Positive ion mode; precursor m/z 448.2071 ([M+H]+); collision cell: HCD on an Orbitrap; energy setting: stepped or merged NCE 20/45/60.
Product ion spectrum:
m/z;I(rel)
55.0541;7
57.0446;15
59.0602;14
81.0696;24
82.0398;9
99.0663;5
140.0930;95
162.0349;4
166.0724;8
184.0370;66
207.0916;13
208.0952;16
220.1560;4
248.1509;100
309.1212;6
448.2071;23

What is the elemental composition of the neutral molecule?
C21H24F3N7O
Annotation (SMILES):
CNc1nc(C)nc(NC2CCCC(C(=O)NCc3ccc(C#N)cc3C(F)(F)F)C2)n1
